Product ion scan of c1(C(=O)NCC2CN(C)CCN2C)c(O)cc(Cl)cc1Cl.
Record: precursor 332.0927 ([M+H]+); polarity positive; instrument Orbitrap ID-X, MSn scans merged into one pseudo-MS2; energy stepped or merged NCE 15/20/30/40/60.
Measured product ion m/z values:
30-100%: 58.0649; 70.0648; 144.1491; 332.0927
5-30%: 82.0648; 84.0805; 127.1227; 188.9504
